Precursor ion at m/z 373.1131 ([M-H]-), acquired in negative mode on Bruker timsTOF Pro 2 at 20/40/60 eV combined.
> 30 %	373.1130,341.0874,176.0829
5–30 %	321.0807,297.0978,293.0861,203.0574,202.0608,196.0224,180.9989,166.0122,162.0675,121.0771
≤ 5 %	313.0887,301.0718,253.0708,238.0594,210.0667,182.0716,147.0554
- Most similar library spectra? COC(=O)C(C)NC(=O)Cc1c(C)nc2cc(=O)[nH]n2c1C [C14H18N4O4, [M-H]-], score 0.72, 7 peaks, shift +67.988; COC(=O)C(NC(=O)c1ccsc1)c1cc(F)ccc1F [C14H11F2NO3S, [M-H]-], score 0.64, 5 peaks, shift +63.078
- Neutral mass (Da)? 374.1202
- Possible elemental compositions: C22H24Cl2O (-0.1 ppm), C15H17F3N4O4 (+0.5 ppm), C10H24Cl2N8OS (+8.8 ppm); 117 CHNOPSFCl formulas within 10 ppm
- Elemental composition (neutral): C15H17F3N4O4
- Determine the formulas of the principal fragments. 341.0874 C14H12F3N4O3-, 321.0807 C14H11F2N4O3-, 176.0829 C9H10N3O-
- Structural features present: ester; amide; methoxy; pyrazole; pyrimidine; trifluoromethyl
- Which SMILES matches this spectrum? COC(=O)C(CC(F)(F)F)NC(=O)Cc1c(C)nc2cc(=O)[nH]n2c1C
- What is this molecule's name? methyl 2-(2-{5,7-dimethyl-2-oxo-1H,2H-pyrazolo[1,5-a]pyrimidin-6-yl}acetamido)-4,4,4-trifluorobutanoate
